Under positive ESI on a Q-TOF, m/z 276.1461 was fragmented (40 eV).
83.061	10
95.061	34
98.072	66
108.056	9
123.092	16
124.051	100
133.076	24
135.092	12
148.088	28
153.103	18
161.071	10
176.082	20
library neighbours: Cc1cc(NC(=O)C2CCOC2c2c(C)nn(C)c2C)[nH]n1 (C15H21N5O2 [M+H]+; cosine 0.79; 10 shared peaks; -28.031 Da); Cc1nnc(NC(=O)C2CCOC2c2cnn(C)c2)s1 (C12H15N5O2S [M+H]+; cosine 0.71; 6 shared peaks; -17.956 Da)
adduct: [M+H]+
candidate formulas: C13H17N5O2 (+2.2 ppm), C10H21ClF3N3 (+4.4 ppm), C8H18ClN9 (+5.3 ppm); 11 CHNOPSFCl formulas within 10 ppm
formula: C13H17N5O2
fragments: 148.088 C8H10N3+, 133.076 C8H9N2+, 124.051 C5H6N3O+, 98.072 C4H8N3+, 95.061 C5H7N2+
smiles: Cc1cc(NC(=O)C2CCOC2c2cnn(C)c2)[nH]n1
